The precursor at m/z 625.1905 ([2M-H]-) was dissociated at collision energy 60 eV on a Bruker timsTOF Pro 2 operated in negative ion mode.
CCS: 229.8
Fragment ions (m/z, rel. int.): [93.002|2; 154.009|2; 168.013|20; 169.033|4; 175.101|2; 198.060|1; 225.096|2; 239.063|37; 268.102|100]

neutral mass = 313.0984
formula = C14H19NO5S
precursor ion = C28H37N2O10S2-
fragments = 268.102 C13H18NO3S-, 169.033 C8H9O2S-, 168.013 C7H6NO2S-
smiles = CCS(=O)(=O)c1ccc(CNC(=O)C(C)(C)C(=O)O)cc1
name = 2-({[4-(ethanesulfonyl)phenyl]methyl}carbamoyl)-2,2-dimethylacetic acid
